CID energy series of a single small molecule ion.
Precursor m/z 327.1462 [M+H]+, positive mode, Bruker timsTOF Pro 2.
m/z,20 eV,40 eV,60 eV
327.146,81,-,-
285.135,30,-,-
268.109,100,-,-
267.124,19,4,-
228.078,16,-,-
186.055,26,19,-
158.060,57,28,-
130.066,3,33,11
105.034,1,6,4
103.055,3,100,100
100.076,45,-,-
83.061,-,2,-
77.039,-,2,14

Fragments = 285.135 C15H17N4O2+, 268.109 C15H14N3O2+, 267.124 C15H15N4O+, 228.078 C12H10N3O2+, 158.060 C10H8NO+, 130.066 C9H8N+, 100.076 C5H10NO+, 77.039 C6H5+
Formula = C17H18N4O3
Smiles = CC(=O)NC(C)(C)c1noc(Cc2coc(-c3ccccc3)n2)n1
